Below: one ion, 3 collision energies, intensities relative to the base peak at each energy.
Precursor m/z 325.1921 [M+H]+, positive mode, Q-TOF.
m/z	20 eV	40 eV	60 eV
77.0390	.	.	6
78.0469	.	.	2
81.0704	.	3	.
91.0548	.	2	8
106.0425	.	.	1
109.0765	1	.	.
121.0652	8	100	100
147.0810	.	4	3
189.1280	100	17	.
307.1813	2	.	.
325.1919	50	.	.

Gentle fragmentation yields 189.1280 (C13H17O+) as the main ion, while stronger fragmentation makes 121.0652 (C8H9O+) the main ion.
FRAGMENTS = 189.1280 C13H17O+, 121.0652 C8H9O+
FORMULA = C20H24N2O2
NAME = 1-(4-methoxyphenyl)-N-[(pyridin-2-yl)methyl]cyclohexane-1-carboxamide
SMILES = COc1ccc(C2(C(=O)NCc3ccccn3)CCCCC2)cc1
